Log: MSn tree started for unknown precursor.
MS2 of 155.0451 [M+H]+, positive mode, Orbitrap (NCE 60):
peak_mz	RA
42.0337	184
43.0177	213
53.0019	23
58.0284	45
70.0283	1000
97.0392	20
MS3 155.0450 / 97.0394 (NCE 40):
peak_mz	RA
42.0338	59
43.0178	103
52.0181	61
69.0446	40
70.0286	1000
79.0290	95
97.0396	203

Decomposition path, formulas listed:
C6H7N2O3+, minus C2H2O2 gives C4H5N2O+
Give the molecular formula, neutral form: C6H6N2O3. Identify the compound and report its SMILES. O=C(O)Cn1cnccc1=O.
